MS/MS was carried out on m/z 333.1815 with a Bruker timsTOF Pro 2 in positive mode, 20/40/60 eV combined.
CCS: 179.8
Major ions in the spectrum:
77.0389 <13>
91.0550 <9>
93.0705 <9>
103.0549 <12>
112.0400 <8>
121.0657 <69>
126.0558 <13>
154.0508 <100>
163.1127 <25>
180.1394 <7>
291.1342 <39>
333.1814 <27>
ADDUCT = [M+H]+
FORMULA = C18H24N2O4
NAME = 3-(2,5-dioxopyrrolidin-1-yl)-N-{2-[4-(propan-2-yloxy)phenyl]ethyl}propanamide
SMILES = CC(C)Oc1ccc(CCNC(=O)CCN2C(=O)CCC2=O)cc1
